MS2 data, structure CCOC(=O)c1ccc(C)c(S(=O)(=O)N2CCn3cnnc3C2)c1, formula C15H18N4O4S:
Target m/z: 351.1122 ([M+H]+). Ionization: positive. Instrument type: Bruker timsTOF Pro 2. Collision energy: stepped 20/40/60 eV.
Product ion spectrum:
{351.113, 1.00}[C15H19N4O4S+] {123.067, 0.41}[C5H7N4+] {183.011, 0.28}[C8H7O3S+] {97.064, 0.13} {305.071, 0.13}[C13H13N4O3S+] {96.056, 0.11}[C4H6N3+] {118.042, 0.08} {323.081, 0.03}[C13H15N4O4S+]
Collision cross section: 182.3
